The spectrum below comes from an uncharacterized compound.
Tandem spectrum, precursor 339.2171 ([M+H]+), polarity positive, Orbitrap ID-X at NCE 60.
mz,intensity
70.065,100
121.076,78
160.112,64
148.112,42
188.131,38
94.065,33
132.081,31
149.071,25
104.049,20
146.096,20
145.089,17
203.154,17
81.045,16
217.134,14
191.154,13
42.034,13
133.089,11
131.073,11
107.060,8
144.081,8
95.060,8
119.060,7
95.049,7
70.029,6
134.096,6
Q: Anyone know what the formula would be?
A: C20H26N4O
Q: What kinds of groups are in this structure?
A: amide, aniline nitrogen, benzene ring, piperazine, imidazole
Q: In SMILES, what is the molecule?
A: Cc1cccc(N2CCN(C(=O)C3CCc4cncn4C3)CC2)c1C
